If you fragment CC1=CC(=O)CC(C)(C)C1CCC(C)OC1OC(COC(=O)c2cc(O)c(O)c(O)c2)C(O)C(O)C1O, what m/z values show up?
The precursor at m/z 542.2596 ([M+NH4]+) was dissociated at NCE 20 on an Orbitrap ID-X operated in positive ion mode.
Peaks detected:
109.1012|24 C8H13+;
119.0856|34 C9H11+;
135.1170|63 C10H15+;
153.0183|139 C7H5O4+;
171.0290|91 C7H7O5+;
175.1486|41 C13H19+;
193.1588|102 C13H21O+;
211.1696|999 C13H23O2+;
297.0616|40 C13H13O8+;
315.0711|258 C13H15O9+
